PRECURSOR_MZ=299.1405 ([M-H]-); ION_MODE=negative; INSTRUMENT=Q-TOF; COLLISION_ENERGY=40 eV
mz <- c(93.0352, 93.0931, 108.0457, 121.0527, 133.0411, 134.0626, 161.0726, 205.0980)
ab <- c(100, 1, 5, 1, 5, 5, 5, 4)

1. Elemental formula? C17H20N2O3
2. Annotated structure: Cc1cc(=O)c(C(=O)NC(C)C(C)Oc2ccccc2)c[nH]1
3. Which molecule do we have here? 6-methyl-4-oxo-N-(3-phenoxybutan-2-yl)-1,4-dihydropyridine-3-carboxamide
